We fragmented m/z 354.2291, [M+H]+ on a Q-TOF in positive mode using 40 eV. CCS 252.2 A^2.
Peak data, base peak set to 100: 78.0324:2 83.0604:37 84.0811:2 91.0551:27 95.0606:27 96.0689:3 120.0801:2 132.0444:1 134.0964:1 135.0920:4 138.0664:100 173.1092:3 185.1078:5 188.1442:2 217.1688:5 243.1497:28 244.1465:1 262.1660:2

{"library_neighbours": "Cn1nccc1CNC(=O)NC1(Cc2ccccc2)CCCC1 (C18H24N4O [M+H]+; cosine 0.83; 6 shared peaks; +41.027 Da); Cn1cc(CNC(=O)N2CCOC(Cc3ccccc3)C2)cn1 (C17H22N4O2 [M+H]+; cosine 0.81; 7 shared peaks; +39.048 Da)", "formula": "C20H27N5O", "fragments": "243.1497 C15H19N2O+, 138.0664 C6H8N3O+, 83.0604 C4H7N2+", "smiles": "Cn1cncc1CNC(=O)N1CCC2(CCN(Cc3ccccc3)C2)C1"}
